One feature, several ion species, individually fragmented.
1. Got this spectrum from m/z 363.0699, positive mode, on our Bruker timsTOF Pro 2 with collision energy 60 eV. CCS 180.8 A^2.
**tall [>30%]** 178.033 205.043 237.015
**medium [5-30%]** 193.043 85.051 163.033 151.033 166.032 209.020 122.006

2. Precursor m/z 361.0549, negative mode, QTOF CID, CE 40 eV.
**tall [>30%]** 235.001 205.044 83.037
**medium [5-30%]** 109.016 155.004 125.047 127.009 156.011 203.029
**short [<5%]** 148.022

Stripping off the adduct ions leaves 362.0626 from 363.0699 as [M+H]+, 362.0622 from 361.0549 as [M-H]-.
Q: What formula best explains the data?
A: C14H14N6O2S2
Q: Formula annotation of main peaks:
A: from the [M-H]- precursor, 235.001 C10H7N2OS2-, 205.044 C10H9N2OS-, 155.004 C4H3N4OS-, 109.016 C3HN4O-, 83.037 C2H3N4-
Q: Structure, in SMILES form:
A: O=C(CSCc1nc2sc3c(c2c(=O)[nH]1)CCC3)Nc1nnc[nH]1
